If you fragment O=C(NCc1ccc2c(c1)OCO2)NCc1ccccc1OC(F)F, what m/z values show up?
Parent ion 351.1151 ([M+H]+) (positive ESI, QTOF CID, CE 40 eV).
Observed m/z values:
strong (>30%): 135.045 [C8H7O2+]
medium (5-30%): 77.039 [C6H5+] 107.049 [C7H7O+]
weak (<5%): 79.054 [C6H7+] 105.034 [C7H5O+] 134.061 [C8H8NO+]
Ion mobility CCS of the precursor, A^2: 174.5
